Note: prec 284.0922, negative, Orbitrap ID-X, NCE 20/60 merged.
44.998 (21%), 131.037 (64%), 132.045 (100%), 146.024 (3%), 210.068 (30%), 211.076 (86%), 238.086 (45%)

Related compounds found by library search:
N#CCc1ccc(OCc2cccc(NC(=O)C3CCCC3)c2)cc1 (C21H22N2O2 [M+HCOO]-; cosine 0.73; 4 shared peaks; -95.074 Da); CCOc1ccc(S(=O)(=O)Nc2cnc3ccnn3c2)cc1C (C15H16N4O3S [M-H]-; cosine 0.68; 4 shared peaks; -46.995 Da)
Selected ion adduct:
[M+HCOO]-
Candidate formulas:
C7H17N3O4S (+0.1 ppm), C15H13NO2 (-2.6 ppm), C10H13F4NO (+2.8 ppm), C8H10FN7O (+3.8 ppm); 7 CHNOPSFCl formulas within 5 ppm
Assigned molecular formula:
C15H13NO2
Peak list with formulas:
211.076 C14H11O2-; 132.045 C8H6NO-; 131.037 C8H5NO-
How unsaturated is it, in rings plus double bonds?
10
Structure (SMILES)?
N#CC(Cc1ccc(O)cc1)c1ccc(O)cc1
